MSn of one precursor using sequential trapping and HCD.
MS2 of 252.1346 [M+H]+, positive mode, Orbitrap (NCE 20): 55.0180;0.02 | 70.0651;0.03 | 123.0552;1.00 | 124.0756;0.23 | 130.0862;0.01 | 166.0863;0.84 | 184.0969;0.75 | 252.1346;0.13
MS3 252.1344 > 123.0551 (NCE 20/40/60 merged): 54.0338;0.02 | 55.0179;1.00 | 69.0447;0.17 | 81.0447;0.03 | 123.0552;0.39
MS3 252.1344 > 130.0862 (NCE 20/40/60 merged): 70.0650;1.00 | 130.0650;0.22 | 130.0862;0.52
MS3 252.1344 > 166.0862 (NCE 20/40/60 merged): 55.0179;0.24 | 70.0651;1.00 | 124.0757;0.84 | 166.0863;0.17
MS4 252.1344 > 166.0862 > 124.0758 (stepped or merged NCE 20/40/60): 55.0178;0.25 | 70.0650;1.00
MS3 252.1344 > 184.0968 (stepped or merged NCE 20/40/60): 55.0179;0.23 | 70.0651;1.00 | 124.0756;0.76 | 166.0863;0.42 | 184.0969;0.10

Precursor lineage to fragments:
C12H18N3O3+ -(C6H11NO2)-> C6H7N2O+
C12H18N3O3+ -(C6H6N2O)-> C6H12NO2+
C12H18N3O3+ -(C3H6N2O)-> C9H12NO2+ -(C2H2O)-> C7H10NO+
C12H18N3O3+ -(C3H4N2)-> C9H14NO3+
1. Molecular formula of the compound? C12H17N3O3
2. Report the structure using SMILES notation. O=C(O)CC1CCCN1C(=O)CCn1cccn1
